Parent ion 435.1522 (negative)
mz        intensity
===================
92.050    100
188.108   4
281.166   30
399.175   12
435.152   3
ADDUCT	[M+Cl]-
FORMULA	C22H28N2O3S
FRAGMENTS	399.175 C22H27N2O3S-, 281.166 C18H21N2O-, 92.050 C6H6N-
SMILES	CC(C)(C)c1ccc(CN(C(=O)Nc2ccccc2)C2CCS(=O)(=O)C2)cc1
INSTRUMENT	Orbitrap ID-X, MSn scans merged into one pseudo-MS2
COLLISION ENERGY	merged NCE 15/20/40/60
